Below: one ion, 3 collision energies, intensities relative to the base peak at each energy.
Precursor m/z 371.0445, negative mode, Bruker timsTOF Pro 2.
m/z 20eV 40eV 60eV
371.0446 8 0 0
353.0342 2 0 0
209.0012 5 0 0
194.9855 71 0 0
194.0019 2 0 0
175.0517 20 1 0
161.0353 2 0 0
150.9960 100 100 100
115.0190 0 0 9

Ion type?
[M-H]-
MS2 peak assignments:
194.9855 C9H4ClO3-, 175.0517 C9H7N2O2-, 150.9960 C8H4ClO-
Formula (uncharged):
C18H13ClN2O5
Can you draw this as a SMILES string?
NC(=O)c1ccccc1NC(=O)COC(=O)c1cc2cc(Cl)ccc2o1
